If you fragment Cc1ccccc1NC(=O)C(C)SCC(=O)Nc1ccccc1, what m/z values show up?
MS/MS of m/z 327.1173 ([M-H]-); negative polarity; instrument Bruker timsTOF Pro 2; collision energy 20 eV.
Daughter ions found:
tall [above 30% of base peak]: 192.049 [C10H10NOS-] | medium [5-30%]: 158.061 / 164.018 [C8H6NOS-] / 165.026 [C8H7NOS-] / 166.033 [C8H8NOS-] / 186.056 / 200.072 | short [below 5%]: 92.051 [C6H6N-] / 106.066 [C7H8N-] / 134.061 [C8H8NO-] / 327.117 [C18H19N2O2S-]
Collision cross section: 177.8
